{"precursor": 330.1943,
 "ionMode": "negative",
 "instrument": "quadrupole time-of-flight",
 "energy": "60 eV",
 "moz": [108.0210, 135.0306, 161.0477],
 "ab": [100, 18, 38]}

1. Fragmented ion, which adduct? [M-H]-
2. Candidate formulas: C12H28F3N5S (-0.5 ppm), C17H25N5O2 (+2.3 ppm), C14H29ClF3N3 (+4.1 ppm); 17 CHNOPSFCl formulas within 10 ppm
3. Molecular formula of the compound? C17H25N5O2
4. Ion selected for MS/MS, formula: C17H24N5O2-
5. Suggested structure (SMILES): CC(NC(=O)CCCC1CCCCC1)c1nnc2c(=O)[nH]ccn12
6. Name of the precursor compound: 4-cyclohexyl-N-(1-{8-oxo-7H,8H-[1,2,4]triazolo[4,3-a]pyrazin-3-yl}ethyl)butanamide
